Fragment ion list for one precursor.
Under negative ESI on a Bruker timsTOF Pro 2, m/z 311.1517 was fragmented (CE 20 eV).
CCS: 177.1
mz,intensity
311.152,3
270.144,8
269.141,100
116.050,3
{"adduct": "[M-H]-", "formula": "C17H20N4O2", "smiles": "CC(=O)N1c2ccccc2CC1C(=O)NCc1cc(C)nn1C", "name": "(2S)-1-acetyl-N-[(1,3-dimethyl-1H-pyrazol-5-yl)methyl]-2,3-dihydro-1H-indole-2-carboxamide"}
